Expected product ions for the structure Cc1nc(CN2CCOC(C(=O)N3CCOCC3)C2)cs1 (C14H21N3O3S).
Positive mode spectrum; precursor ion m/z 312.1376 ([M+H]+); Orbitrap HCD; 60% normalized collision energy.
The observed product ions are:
44.9791;6 70.9946;57 112.0211;100[C5H6NS+] 126.0367;2[C6H8NS+] 130.0317;8 169.0426;3[C7H9N2OS+] 197.0738;2[C9H13N2OS+]
